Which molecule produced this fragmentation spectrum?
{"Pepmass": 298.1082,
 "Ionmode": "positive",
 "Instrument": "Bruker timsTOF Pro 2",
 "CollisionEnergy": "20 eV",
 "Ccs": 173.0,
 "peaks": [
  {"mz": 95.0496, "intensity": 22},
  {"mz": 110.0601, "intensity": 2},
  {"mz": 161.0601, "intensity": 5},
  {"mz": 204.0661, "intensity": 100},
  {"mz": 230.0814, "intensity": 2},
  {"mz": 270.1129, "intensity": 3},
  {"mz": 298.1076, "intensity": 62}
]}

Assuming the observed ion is [M+H]+, M is 298.1082 - 1.0073 = 297.1009 Da.
Tolerance 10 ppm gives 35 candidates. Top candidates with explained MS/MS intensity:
C10H15N7O2S +0.4 ppm, 100%
C9H17ClFN5O3 +1.8 ppm, 100%
C17H15NO4 +2.7 ppm, 100%
C12H16ClN5O2 +5.6 ppm, 100%
C11H16N5O3P +6.2 ppm, 100%
Result: C17H15NO4 (+2.7 ppm, RDBE 11). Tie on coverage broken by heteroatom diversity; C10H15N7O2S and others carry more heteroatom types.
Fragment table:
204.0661 C11H10NO3+, loss of C6H6O
161.0601 C10H9O2+, loss of C7H7NO2
95.0496 C6H7O+, loss of C11H9NO3
Structure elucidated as c1coc(C(C)NC(=O)c2cc(=O)c3cc(C)ccc3o2)c1; its formula is C17H15NO4.
